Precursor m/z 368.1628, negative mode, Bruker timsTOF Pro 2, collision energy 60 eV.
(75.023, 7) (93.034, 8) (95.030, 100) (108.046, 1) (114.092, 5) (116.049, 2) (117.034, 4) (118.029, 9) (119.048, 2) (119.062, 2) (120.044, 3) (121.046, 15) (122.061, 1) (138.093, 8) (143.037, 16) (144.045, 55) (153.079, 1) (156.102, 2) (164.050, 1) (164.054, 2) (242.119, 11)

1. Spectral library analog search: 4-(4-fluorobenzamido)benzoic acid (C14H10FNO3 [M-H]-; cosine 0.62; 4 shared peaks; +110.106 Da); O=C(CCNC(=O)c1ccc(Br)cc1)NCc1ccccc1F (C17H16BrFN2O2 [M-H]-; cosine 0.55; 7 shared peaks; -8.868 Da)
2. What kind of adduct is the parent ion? [M-H]-
3. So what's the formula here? C20H23N3O4
4. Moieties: carboxylic acid, amide, benzene ring, pyrazole
5. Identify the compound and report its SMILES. Cc1c(C(=O)O)cnn1-c1ccc(C(=O)NC2CCCC3OCCC23)cc1
